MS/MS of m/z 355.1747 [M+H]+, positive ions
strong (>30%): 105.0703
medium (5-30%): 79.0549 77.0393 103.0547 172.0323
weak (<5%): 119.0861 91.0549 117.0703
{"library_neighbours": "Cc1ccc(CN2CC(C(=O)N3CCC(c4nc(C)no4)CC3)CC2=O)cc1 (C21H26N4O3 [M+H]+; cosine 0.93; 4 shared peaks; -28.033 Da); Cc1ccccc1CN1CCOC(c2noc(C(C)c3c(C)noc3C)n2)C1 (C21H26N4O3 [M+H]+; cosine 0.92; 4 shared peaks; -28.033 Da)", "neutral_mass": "354.1667", "formula": "C17H21F3N4O", "smiles": "CC(C)Cc1ccccc1CNC(=O)Nc1cn(C)nc1C(F)(F)F", "instrument": "Bruker timsTOF Pro 2", "collision_energy": "60 eV", "ccs": "180.9"}
